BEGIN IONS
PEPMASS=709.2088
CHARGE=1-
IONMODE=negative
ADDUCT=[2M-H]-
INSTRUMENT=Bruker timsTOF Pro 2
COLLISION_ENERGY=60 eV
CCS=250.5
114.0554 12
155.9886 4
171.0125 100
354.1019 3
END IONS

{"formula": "C16H21NO6S", "smiles": "CS(=O)(=O)c1ccc(OCCCC(=O)N2CCCC2C(=O)O)cc1"}
